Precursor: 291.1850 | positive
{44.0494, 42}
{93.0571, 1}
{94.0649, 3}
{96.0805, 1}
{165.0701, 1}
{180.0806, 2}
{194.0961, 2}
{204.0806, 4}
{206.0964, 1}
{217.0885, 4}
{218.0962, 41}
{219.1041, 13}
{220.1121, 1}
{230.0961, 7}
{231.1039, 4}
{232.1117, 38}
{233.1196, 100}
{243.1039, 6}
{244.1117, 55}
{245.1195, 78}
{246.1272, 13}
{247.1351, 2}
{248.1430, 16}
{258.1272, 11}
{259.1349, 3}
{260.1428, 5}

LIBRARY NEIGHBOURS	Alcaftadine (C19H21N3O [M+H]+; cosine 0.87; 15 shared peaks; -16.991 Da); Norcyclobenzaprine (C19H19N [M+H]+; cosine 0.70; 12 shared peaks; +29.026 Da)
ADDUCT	[M+H]+
NEUTRAL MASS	290.1783
CANDIDATE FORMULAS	C12H26N4O2S (+0.3 ppm), C20H22N2 (-2.0 ppm), C7H21F3N8O (-4.5 ppm); 5 CHNOPSFCl formulas within 5 ppm
FORMULA	C20H22N2
FRAGMENTS	245.1195 C18H15N+, 244.1117 C18H14N+, 233.1196 C17H15N+, 218.0962 C16H12N+, 44.0494 C2H6N+
NAME	Azatadine
SMILES	CN1CCC(=C2c3ccccc3CCc3cccnc32)CC1
INSTRUMENT	Orbitrap ID-X
COLLISION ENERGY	NCE 60
